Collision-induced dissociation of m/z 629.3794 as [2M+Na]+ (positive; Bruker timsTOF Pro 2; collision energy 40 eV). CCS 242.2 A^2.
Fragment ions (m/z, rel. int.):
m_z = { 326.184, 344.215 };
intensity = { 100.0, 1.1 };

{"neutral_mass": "303.1947", "formula": "C17H25N3O2", "fragments": "326.184 C17H25N3NaO2+"}
